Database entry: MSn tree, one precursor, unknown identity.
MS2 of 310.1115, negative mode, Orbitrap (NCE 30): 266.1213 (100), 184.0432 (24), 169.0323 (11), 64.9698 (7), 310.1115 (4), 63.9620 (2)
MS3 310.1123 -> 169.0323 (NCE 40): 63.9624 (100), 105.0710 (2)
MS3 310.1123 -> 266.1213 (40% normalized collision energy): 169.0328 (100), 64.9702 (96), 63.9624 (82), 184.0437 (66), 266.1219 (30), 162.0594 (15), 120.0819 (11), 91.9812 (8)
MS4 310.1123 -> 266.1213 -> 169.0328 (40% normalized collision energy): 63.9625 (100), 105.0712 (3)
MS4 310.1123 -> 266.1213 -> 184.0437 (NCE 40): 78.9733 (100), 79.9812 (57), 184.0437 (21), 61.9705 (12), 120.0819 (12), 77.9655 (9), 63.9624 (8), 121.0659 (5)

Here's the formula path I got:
C15H20NO4S- -(C7H11NO2)-> C8H9O2S-
C15H20NO4S- -(CO2)-> C14H20NO2S- -(C6H11N)-> C8H9O2S-
C15H20NO4S- -(CO2)-> C14H20NO2S- -(C6H10)-> C8H10NO2S-
1. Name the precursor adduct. [M-H]-
2. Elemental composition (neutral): C15H21NO4S
3. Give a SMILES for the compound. Cc1ccc(C)c(S(=O)(=O)N2CCCC2CCC(=O)O)c1
